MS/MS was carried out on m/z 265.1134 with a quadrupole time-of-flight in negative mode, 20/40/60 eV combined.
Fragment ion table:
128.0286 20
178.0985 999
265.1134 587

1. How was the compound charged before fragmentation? [M-H]-
2. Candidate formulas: C12H24ClO2P (+1.6 ppm), C12H18N4OS (+2.0 ppm), C9H19FN4O2S (-2.2 ppm), C10H20FN2O3P (+4.2 ppm), C14H19ClN2O (+7.8 ppm); 17 CHNOPSFCl formulas within 10 ppm
3. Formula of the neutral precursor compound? C12H18N4OS
4. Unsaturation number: 6
5. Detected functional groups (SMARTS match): lactam
6. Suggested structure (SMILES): CCc1nsc(NC2CCC(=O)NC2C2CC2)n1
7. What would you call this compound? 6-cyclopropyl-5-[(3-ethyl-1,2,4-thiadiazol-5-yl)amino]piperidin-2-one
